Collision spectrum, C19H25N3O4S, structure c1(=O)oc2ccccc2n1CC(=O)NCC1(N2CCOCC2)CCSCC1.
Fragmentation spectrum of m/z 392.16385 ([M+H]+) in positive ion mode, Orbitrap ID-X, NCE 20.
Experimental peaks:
strong (>30%): 88.07557 305.09576 392.16388
medium (5-30%): 113.04188
